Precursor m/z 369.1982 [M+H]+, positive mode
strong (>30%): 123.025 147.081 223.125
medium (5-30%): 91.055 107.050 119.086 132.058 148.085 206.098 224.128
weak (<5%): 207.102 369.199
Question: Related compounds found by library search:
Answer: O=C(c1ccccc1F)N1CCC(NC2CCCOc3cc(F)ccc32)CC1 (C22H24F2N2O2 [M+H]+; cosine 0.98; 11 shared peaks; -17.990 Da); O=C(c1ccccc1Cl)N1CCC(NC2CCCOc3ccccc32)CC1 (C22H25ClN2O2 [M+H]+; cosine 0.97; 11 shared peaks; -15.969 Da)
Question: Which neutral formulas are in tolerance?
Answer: C19H26F2N2O3 (-0.6 ppm), C20H30FO3P (-2.0 ppm), C22H25FN2O2 (+2.5 ppm), C17H25F5N2O (+6.0 ppm), C13H29ClN6O4 (-8.0 ppm); 52 CHNOPSFCl formulas within 10 ppm
Question: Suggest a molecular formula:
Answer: C22H25FN2O2
Question: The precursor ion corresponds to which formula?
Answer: C22H26FN2O2+
Question: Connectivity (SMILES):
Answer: O=C(c1ccccc1F)N1CCC(NC2CCCOc3ccccc32)CC1
Question: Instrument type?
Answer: Bruker timsTOF Pro 2
Question: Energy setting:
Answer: 20/40/60 eV combined
Question: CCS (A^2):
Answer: 183.5
